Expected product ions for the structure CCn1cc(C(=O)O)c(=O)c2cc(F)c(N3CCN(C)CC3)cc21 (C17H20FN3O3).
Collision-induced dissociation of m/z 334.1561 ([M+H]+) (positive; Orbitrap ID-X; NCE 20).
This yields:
- strong (>30%): 290.1656 [C16H21FN3O+] 334.1555 [C17H21FN3O3+]
- medium (5-30%): 233.1078
